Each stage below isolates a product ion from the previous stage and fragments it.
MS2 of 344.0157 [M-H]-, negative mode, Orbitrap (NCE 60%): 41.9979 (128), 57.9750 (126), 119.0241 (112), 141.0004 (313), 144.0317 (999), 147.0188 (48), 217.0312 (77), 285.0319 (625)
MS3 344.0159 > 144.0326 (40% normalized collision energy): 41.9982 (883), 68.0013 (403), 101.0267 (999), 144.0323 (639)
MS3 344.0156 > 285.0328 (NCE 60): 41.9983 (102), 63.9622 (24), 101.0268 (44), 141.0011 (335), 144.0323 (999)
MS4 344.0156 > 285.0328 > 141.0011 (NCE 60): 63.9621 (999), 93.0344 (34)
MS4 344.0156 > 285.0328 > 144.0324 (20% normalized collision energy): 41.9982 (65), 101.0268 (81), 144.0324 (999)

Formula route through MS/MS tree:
C15H10N3O3S2- -(CHNS)-> C14H9N2O3S- -(C8H4N2O)-> C6H5O2S-
{"formula": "C15H11N3O3S2", "smiles": "O=C(Nc1nncs1)c1ccc(S(=O)(=O)c2ccccc2)cc1", "name": "4-Benzenesulfonyl-N-[1,3,4]thiadiazol-2-yl-benzamide"}
